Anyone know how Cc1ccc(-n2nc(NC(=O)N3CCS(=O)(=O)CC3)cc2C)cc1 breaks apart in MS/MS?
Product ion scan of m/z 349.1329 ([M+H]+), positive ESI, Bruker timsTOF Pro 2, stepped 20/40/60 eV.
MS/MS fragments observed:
```
mz 118.066 intens 3
mz 130.064 intens 5
mz 131.073 intens 11
mz 136.043 intens 6 (C4H10NO2S+)
mz 144.081 intens 9
mz 145.077 intens 17
mz 146.088 intens 10
mz 147.092 intens 6
mz 156.069 intens 4
mz 171.090 intens 6
mz 172.088 intens 2 (C10H10N3+)
mz 174.067 intens 7 (C9H8N3O+)
mz 214.098 intens 100 (C12H12N3O+)
mz 349.134 intens 50 (C16H21N4O3S+)
```
CCS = 190.5
